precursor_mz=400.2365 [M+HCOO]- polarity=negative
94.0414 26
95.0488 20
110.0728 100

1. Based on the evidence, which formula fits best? C20H29N5O
2. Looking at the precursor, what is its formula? C21H30N5O3-
3. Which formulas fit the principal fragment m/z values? 110.0728 C5H8N3-, 95.0488 C6H7O-, 94.0414 C4H4N3-
4. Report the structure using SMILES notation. n1cn(CCNC(=O)C2CCCCN2Cc2ccccc2)c(C(C)C)n1
5. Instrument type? Bruker timsTOF Pro 2
6. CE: 60 eV
7. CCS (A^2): 203.7
